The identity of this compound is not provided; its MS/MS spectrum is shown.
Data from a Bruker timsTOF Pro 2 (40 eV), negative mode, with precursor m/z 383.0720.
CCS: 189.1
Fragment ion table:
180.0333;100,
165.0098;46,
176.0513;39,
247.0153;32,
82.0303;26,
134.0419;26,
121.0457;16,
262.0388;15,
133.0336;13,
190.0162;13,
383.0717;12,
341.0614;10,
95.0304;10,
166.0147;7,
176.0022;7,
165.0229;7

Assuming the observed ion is [M-H]-, M is 383.0720 + 1.0073 = 384.0793 Da.
Within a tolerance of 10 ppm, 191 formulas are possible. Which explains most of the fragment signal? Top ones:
C10H16ClF2N8O2P +0.6 ppm, 96%
C19H14ClFN4O2 +0.9 ppm, 98%
C18H14FN4O3P +1.4 ppm, 100%
C9H12ClF3N10O2 +1.9 ppm, 96%
The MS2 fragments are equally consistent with C19H14ClFN4O2 and with C18H14FN4O3P; C19H14ClFN4O2 is the formula (+0.9 ppm, RDBE 14).
Candidate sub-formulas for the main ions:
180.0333 C8H7ClN3-, loss of C11H6FNO2
176.0513 C10H7FNO-, loss of C9H6ClN3O
134.0419 C8H5FN-, loss of C11H8ClN3O2
133.0336 C8H4FN-, loss of C11H9ClN3O2
82.0303 C4H4NO-, loss of C15H9ClFN3O
Fragment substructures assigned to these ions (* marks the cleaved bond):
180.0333 *Nc1nc2cc(Cl)ccc2n1C
176.0513 *c1c(-c2ccc(F)cc2)noc1C
82.0303 *c1noc(C)c1*
Spectrum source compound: Cc1onc(-c2ccc(F)cc2)c1C(=O)Nc1nc2cc(Cl)ccc2n1C, C19H14ClFN4O2.
